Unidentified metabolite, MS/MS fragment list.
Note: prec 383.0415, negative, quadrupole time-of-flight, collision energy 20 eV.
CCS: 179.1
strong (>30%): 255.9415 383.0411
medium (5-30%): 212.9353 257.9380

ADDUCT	[M-H]-
FORMULA	C16H18BrFN2O3
SMILES	O=C(NC1COc2cc(F)c(Br)cc21)N1CCOCC2(CC2)C1
NAME	N-(5-bromo-6-fluoro-2,3-dihydro-1-benzofuran-3-yl)-5-oxa-8-azaspiro[2.6]nonane-8-carboxamide
